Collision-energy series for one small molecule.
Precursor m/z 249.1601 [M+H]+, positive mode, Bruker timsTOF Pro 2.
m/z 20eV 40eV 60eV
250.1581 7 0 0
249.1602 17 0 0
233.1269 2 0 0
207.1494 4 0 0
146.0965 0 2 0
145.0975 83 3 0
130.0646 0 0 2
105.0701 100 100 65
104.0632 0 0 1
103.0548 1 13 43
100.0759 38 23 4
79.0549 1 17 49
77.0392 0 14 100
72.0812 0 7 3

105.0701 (C8H9+) is most intense at low collision energy but is overtaken by 77.0392 (C6H5+) at high collision energy.
Question: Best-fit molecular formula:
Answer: C14H20N2O2
Question: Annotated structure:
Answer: CC1CN(C(C)c2ccccc2)CC(C(N)=O)O1
Question: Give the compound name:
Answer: (6R)-6-methyl-4-(1-phenylethyl)morpholine-2-carboxamide
